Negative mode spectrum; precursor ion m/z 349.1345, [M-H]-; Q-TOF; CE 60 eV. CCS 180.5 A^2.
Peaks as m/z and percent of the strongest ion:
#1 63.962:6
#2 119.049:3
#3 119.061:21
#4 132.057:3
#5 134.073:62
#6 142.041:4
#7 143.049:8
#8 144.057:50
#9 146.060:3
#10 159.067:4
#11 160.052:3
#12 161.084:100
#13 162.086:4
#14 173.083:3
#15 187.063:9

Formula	C16H22N4O3S
Smiles	Cc1[nH]c2ncnc(NC(=O)CCS(=O)(=O)C3CCCC3)c2c1C
